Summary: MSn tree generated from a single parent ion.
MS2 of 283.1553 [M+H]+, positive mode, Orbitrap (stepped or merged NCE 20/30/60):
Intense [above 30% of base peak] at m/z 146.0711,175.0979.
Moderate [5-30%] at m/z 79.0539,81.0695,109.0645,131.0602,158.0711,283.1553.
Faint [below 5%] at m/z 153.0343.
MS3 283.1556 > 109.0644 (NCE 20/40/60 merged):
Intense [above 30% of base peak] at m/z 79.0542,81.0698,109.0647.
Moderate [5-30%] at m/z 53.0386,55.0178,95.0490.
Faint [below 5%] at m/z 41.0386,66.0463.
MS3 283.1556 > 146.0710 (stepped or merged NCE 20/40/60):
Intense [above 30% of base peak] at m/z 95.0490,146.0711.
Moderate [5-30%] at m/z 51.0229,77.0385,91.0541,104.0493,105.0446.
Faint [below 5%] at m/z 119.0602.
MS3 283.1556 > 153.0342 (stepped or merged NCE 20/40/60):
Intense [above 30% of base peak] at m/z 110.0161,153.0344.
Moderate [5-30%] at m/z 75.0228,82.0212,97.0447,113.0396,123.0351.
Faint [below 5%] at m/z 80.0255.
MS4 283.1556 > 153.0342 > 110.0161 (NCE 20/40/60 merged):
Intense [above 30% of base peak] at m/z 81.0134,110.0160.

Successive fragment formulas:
C16H19N4O+ -(C9H10N4)-> C7H9O+
C16H19N4O+ -(C8H11NO)-> C8H8N3+
Question: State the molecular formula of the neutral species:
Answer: C16H18N4O
Question: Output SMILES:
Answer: O=C(NCc1nncn1-c1ccccc1)C1CC12CCC2
